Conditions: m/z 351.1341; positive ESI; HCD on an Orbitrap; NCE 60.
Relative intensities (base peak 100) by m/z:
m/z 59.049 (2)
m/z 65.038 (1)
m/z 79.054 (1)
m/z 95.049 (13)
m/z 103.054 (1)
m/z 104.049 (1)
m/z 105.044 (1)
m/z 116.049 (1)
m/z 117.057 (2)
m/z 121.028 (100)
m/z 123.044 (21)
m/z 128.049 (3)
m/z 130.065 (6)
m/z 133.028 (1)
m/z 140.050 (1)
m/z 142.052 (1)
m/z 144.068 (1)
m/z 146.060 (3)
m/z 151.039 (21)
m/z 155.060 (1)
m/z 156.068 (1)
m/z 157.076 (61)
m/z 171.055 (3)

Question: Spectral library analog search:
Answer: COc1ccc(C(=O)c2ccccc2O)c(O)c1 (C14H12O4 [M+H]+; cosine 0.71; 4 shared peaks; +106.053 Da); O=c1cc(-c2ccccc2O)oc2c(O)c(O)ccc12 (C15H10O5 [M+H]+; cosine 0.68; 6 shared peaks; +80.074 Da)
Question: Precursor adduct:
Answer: [M+H]+
Question: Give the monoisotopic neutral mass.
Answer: 350.1267
Question: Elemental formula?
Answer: C20H18N2O4
Question: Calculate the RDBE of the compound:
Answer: 13
Question: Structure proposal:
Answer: CCOC(=O)COc1ccccc1C(=O)c1cnn(-c2ccccc2)c1
